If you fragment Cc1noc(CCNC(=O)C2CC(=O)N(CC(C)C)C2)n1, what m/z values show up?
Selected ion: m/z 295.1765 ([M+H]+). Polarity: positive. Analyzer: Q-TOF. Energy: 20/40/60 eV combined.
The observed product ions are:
84.045:18.1 C4H6NO+
86.097:100.0 C5H12N+
99.056:3.8 C4H7N2O+
111.056:52.2 C5H7N2O+
128.082:3.1 C5H10N3O+
140.107:4.2 C8H14NO+
185.129:25.0 C9H17N2O2+
210.088:21.4 C9H12N3O3+
239.115:2.0 C10H15N4O3+
277.166:2.2 C14H21N4O2+
295.177:85.2 C14H23N4O3+
